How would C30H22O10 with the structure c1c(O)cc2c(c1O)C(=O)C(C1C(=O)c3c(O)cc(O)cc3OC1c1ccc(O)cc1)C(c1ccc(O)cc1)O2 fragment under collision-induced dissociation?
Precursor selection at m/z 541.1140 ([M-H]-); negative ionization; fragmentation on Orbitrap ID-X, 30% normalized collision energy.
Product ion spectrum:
125.0245: 100 / 151.0039: 37 / 229.0511: 6 / 309.0417: 30 / 311.0573: 7 / 341.0317: 7 / 371.0941: 22 / 415.0844: 21
